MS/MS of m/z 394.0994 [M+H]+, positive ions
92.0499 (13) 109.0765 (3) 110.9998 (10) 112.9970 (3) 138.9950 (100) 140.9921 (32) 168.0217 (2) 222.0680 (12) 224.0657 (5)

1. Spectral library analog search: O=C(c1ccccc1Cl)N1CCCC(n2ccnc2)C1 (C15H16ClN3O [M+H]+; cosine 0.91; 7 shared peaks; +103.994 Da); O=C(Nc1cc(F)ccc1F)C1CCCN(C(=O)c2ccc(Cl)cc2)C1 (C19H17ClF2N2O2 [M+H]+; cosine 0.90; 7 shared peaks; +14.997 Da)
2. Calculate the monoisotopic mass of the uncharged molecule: 393.0914
3. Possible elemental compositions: C13H15ClF3N7O2 (-1.7 ppm), C18H20ClN3O3S (+1.9 ppm), C12H21F2NO9S (+4.1 ppm); 168 CHNOPSFCl formulas within 10 ppm
4. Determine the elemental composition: C18H20ClN3O3S
5. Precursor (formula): C18H21ClN3O3S+
6. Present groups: amide; sulfonamide; benzene ring; pyridine; piperidine; aryl chloride
7. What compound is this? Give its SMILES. Clc1cccc(C(=O)N2CCCC(S(=O)(=O)NCc3cccnc3)C2)c1
8. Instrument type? Bruker timsTOF Pro 2
9. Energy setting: 40 eV
10. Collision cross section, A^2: 186.2
